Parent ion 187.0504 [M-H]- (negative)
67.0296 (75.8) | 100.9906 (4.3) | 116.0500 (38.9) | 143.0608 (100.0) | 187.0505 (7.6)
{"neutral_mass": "188.0586", "candidate_formulas": "C5H9ClN6 (-0.2 ppm), C7H12ClF3 (-1.5 ppm), C10H8N2O2 (-4.8 ppm); 4 CHNOPSFCl formulas within 5 ppm", "formula": "C10H8N2O2", "fragments": "143.0608 C9H7N2-, 67.0296 C3H3N2-", "groups": "carboxylic acid; benzene ring; pyrazole", "smiles": "O=C(O)c1cccc(-n2cccn2)c1", "name": "3-(1H-pyrazol-1-yl)benzoic acid", "instrument": "Orbitrap ID-X", "collision_energy": "NCE 30%"}
